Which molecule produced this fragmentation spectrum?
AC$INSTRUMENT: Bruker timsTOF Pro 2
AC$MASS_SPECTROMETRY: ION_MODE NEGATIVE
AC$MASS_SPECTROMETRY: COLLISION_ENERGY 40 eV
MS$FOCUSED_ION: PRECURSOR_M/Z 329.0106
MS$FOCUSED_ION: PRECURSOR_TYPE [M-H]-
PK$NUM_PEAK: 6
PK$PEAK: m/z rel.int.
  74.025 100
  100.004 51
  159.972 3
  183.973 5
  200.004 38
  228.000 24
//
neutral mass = 330.0174
precursor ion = C13H11Cl2N2O4-
fragments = 228.000 C10H8Cl2NO-; 200.004 C9H8Cl2N-; 183.973 C8H4Cl2N-; 159.972 C6H4Cl2N-; 100.004 C3H2NO3-; 74.025 C2H4NO2-
diagnostic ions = 74.025 = glycinate
formula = C13H12Cl2N2O4
rdbe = 8
groups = carboxylic acid, amide, lactam, benzene ring, aryl chloride
smiles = O=C(O)CNC(=O)C1CCN(c2ccc(Cl)c(Cl)c2)C1=O
